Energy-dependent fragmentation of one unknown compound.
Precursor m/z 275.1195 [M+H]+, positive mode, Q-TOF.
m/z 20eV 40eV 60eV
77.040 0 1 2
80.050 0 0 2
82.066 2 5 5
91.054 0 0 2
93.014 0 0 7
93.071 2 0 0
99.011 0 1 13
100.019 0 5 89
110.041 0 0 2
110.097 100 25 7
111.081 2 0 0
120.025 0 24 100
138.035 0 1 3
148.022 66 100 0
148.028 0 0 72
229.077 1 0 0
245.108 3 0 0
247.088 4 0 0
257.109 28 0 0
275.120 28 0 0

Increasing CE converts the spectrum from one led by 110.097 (C7H12N+) to one led by 120.025 (C7H3FN+).
{"fragments": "257.109 C15H14FN2O+; 148.022 C8H3FNO+; 120.025 C7H3FN+; 110.097 C7H12N+", "formula": "C15H15FN2O2", "smiles": "N#Cc1cc(C(=O)N2CCCC3OCCC32)ccc1F"}
